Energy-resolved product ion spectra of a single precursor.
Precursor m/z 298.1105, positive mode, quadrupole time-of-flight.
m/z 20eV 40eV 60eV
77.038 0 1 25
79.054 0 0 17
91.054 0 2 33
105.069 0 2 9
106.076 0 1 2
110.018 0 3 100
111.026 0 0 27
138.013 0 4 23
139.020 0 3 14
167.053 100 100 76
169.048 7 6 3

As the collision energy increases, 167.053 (C9H11OS+) gives way to 110.018 (C6H6S+) as the dominant ion.
1. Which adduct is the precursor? [M+H]+
2. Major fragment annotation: 167.053 C9H11OS+, 139.020 C7H7OS+, 138.013 C7H6OS+, 111.026 C6H7S+, 110.018 C6H6S+
3. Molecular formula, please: C14H19NO4S
4. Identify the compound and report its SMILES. CCCc1cc(C(=O)N2CCOCC2C(=O)O)sc1C
